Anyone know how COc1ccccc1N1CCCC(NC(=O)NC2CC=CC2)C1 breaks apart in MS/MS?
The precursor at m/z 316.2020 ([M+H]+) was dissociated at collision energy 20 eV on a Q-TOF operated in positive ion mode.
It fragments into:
Abundant [over 30%] | 190.1231 [C12H16NO+], 207.1498 [C12H19N2O+], 233.1290 [C13H17N2O2+], 316.2024 [C18H26N3O2+]
Low abundance [up to 5%] | 193.1338 [C11H17N2O+]
CCS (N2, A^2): 177.2
